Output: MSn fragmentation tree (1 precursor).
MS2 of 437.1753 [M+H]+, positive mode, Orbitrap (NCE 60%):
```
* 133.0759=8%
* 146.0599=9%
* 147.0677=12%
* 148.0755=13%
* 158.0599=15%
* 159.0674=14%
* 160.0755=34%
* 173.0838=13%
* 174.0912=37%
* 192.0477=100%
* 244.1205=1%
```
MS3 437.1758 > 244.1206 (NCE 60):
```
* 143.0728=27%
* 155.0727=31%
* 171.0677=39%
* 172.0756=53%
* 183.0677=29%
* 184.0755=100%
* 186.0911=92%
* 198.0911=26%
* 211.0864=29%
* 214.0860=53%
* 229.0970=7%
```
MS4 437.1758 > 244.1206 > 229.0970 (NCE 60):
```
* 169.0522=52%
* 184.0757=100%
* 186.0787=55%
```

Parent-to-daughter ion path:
C22H25N6O2S+ -(C8H9N4S)-> C14H16N2O2+ -(CH3)-> C13H13N2O2+
FORMULA: C22H24N6O2S
SMILES: O(C)c1ccc2c(CCNC(=O)C(C)Sc3nnnn3-c3cccc(C)c3)c[nH]c2c1
